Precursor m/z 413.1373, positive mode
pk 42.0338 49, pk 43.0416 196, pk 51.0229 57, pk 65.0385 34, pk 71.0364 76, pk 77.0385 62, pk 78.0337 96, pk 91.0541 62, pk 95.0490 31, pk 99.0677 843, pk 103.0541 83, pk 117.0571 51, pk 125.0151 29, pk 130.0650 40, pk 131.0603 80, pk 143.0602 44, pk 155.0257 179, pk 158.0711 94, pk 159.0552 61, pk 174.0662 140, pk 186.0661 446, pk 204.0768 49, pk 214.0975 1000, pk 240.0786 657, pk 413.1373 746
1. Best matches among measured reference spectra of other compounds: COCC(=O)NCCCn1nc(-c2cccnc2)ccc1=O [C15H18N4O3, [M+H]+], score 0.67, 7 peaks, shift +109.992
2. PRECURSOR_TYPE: [M+H]+
3. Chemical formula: C21H21ClN4O3
4. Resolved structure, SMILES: Cc1cc(OCC(=O)NCCCn2nc(-c3ccncc3)ccc2=O)ccc1Cl
5. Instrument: Orbitrap ID-X, MSn scans merged into one pseudo-MS2
6. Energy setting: stepped or merged NCE 20/30/40/60
